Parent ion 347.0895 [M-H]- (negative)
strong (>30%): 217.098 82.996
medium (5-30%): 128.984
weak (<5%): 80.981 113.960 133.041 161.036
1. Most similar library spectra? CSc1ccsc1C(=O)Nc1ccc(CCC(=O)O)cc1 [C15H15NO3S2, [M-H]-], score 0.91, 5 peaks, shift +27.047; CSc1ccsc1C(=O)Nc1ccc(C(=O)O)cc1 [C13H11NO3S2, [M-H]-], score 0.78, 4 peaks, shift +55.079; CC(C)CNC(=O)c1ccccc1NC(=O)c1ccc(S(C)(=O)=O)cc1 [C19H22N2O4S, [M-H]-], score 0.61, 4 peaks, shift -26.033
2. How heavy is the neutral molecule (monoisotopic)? 348.0966
3. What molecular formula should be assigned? C17H20N2O2S2
4. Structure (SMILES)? CSc1ccsc1C(=O)Nc1cccc(NC(=O)C(C)(C)C)c1
5. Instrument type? Bruker timsTOF Pro 2
6. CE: 40 eV
7. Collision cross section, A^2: 196.0
